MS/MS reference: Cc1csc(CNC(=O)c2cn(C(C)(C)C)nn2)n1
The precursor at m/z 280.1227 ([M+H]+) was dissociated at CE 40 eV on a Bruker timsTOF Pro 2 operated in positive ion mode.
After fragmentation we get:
over 30%:
112.0219
5 to 30%:
72.0035; 139.0330
up to 5%:
68.0500; 70.9956; 85.0111; 141.0489; 151.0329
